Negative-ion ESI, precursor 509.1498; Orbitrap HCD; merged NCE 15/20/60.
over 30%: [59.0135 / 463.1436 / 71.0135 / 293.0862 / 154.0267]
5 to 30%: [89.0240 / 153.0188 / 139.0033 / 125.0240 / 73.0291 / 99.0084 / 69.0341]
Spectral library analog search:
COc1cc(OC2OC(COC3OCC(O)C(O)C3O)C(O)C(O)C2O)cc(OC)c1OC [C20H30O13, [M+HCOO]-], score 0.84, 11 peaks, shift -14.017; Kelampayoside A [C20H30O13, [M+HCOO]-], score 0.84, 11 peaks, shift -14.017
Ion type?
[M+HCOO]-
Theoretical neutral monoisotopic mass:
464.1530
What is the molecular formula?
C19H28O13
Peak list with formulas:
463.1436 C19H27O13-; 71.0135 C3H3O2-; 59.0135 C2H3O2-
What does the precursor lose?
CH2O2 (formic acid from the adduct) to 463.1436
Proposed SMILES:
OC1(CO)COC(OCC2OC(Oc3cc(OC)c(O)c(OC)c3)C(O)C(O)C2O)C1O
